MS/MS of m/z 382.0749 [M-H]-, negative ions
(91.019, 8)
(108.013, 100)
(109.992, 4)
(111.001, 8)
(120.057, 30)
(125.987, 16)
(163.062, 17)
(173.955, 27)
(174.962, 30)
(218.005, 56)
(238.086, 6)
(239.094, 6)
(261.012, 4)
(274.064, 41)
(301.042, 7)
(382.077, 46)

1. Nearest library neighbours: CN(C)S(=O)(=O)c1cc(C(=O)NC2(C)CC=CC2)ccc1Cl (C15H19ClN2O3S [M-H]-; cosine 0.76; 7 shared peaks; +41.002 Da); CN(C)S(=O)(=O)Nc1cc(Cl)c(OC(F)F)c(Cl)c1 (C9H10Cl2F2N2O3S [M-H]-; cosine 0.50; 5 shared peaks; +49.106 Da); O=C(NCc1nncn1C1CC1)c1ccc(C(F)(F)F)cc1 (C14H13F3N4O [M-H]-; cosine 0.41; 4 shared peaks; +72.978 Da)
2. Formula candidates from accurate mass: C15H18ClN5O3S (+0.8 ppm), C18H14FN5O2S (-8.0 ppm), C11H14N9O5P (-8.8 ppm); 154 CHNOPSFCl formulas within 10 ppm
3. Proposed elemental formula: C15H18ClN5O3S
4. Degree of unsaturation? 9
5. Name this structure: 4-chloro-3-(dimethylsulfamoyl)-N-{5H,6H,7H,8H-[1,2,4]triazolo[1,5-a]pyridin-6-yl}benzamide
6. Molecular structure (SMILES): CN(C)S(=O)(=O)c1cc(C(=O)NC2CCc3ncnn3C2)ccc1Cl
7. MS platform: Bruker timsTOF Pro 2
8. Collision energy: 40 eV
9. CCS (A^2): 186.8
